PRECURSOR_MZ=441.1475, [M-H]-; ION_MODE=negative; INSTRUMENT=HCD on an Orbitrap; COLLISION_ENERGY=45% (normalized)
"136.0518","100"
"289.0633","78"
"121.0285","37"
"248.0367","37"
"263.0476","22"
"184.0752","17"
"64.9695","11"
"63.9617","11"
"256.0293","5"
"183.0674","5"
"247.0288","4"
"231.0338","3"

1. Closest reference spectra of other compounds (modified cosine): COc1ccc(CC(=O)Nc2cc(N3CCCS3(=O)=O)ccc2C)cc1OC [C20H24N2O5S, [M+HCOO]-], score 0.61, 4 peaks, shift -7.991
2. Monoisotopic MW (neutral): 442.1562
3. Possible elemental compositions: C12H28ClN10O2PS (+1.0 ppm), C19H30F3O4PS (-1.5 ppm), C16H31N2O8PS (+2.0 ppm), C20H36Cl2O2S2 (+3.2 ppm), C23H26N2O5S (-3.3 ppm); 122 CHNOPSFCl formulas within 5 ppm
4. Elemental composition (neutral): C23H26N2O5S
5. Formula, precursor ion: C23H25N2O5S-
6. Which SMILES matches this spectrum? C1Cc2cc(S(=O)(=O)NC(C)Cc3ccc(OC)c(OC)c3)cc3c(C)cc(=O)n1c23
